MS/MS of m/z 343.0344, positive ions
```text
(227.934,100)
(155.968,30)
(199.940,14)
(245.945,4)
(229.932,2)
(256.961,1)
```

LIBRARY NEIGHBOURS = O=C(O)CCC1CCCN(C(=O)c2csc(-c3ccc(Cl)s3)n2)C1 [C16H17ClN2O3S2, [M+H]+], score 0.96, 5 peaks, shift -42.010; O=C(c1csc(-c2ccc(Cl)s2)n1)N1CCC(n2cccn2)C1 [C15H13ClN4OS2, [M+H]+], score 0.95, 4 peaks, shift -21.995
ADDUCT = [M+H]+
CANDIDATE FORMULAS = C14H15ClN2O2S2 (+2.3 ppm), C12H11F4O5P (-2.6 ppm), C13H4F2N8S (+6.9 ppm), C9H13ClF2N6S2 (-8.3 ppm), C11H17Cl2N2O4P (-9.3 ppm); 141 CHNOPSFCl formulas within 10 ppm
FORMULA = C14H15ClN2O2S2
NAME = 1-[2-(5-chlorothiophen-2-yl)-1,3-thiazole-4-carbonyl]-4-methoxypiperidine
SMILES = COC1CCN(C(=O)c2csc(-c3ccc(Cl)s3)n2)CC1
INSTRUMENT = Bruker timsTOF Pro 2
COLLISION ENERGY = 40 eV
CCS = 177.0
